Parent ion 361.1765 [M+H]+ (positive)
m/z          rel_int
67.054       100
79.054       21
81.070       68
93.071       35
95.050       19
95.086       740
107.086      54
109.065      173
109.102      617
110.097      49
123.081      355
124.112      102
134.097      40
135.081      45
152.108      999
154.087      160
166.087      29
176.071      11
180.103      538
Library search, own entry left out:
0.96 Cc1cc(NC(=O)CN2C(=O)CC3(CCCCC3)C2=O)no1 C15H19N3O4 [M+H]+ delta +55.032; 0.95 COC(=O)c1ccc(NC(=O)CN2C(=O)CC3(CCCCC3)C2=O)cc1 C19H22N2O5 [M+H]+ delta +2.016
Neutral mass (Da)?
360.1685
Neutral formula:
C19H24N2O5
Any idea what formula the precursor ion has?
C19H25N2O5+
What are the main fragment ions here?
180.103 C10H14NO2+; 154.087 C8H12NO2+; 152.108 C9H14NO+; 124.112 C8H14N+; 123.081 C8H11O+; 109.102 C8H13+; 109.065 C7H9O+; 95.086 C7H11+
double_bond_equivalents:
9
Which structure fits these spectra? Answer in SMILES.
C(=O)(CN1C(=O)CC2(CCCCC2)C1=O)Nc1cc(OC)cc(OC)c1
Compound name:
N-(3,5-dimethoxyphenyl)-2-{1,3-dioxo-2-azaspiro[4.5]decan-2-yl}acetamide
Instrument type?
Bruker timsTOF Pro 2
Which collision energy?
40 eV
CCS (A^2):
190.9
